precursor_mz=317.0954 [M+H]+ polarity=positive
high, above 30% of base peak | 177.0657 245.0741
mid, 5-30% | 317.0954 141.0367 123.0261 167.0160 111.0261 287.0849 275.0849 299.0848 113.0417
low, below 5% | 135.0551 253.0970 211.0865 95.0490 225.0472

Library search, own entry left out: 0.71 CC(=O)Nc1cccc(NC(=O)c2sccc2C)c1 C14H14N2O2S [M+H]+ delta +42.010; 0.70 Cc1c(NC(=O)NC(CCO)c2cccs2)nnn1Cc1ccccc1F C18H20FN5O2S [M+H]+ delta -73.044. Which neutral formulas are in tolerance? C16H16N2O3S (-0.1 ppm), C10H22Cl2N4OS (-3.2 ppm), C13H17FN2O4S (-3.7 ppm), C11H11F3N6O2 (-4.5 ppm); 33 CHNOPSFCl formulas within 5 ppm. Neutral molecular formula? C16H16N2O3S. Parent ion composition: C16H17N2O3S+. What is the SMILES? c1cc(NC(C)=O)cc(NC(=O)c2cc3c(s2)CCOC3)c1. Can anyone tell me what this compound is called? N-(3-acetamidophenyl)-4H,6H,7H-thieno[3,2-c]pyran-2-carboxamide. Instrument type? Orbitrap ID-X. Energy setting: 20% (normalized).
